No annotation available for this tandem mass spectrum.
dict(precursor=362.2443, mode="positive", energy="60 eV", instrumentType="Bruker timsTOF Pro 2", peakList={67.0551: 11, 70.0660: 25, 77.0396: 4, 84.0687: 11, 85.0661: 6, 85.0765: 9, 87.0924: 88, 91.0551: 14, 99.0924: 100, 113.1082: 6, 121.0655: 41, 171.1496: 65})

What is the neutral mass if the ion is [M+H]+? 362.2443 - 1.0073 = 361.2370 Da.
Mass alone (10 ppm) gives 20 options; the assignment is C20H31N3O3, error +1.3 ppm, RDBE 7.
Breaking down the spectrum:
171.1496 C9H19N2O+, loss of C11H13NO2
121.0655 C8H9O+, loss of C12H23N3O2
99.0924 C5H11N2+, loss of C15H21NO3
87.0924 C4H11N2+, loss of C16H21NO3
70.0660 C4H8N+, loss of C16H24N2O3
Explained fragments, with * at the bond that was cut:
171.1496 *N1CCN(C2CCOCC2)CC1
121.0655 *Cc1cccc(OC)c1
87.0924 *N1CCN(*)CC1
The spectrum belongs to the C20H31N3O3 compound COc1cccc(CC(C)NC(=O)N2CCN(C3CCOCC3)CC2)c1.
